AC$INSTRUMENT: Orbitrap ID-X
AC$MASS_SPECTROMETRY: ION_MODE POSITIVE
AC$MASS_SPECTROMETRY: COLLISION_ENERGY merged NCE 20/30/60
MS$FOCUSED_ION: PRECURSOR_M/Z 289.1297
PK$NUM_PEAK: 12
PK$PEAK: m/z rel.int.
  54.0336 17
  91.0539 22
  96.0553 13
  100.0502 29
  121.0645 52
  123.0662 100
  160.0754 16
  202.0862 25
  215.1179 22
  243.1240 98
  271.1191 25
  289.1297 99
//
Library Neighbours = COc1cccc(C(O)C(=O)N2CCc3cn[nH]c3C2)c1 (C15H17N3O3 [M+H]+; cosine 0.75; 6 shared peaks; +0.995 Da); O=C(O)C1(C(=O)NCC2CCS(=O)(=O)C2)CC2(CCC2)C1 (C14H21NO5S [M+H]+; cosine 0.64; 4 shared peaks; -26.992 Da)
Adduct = [M+H]+
Candidate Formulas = C14H16N4O3 (+0.6 ppm), C10H21FO8 (+1.3 ppm), C9H19F3N4OS (-2.6 ppm), C11H20ClF3N2O (+2.8 ppm), C8H17N8O2P (+4.2 ppm); 14 CHNOPSFCl formulas within 5 ppm
Formula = C14H16N4O3
Neutral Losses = H2O (water) to 271.1191
Diagnostic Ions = 91.0539 = benzyl/tropylium
Smiles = COc1cccc(C(O)C(=O)N2CCn3cnnc3C2)c1
